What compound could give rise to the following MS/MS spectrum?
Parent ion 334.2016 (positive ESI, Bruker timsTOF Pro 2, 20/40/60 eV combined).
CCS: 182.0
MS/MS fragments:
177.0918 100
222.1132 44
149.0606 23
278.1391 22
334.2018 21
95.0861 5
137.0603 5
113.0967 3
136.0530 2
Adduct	[M+H]+
Neutral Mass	333.1940
Fragments	222.1132 C12H16NO3+; 177.0918 C11H13O2+; 149.0606 C9H9O2+
Formula	C19H27NO4
Rdbe	7
Smiles	CC1(C)CC(NC(=O)C(C)(C)c2ccc3c(c2)OCCO3)CCO1
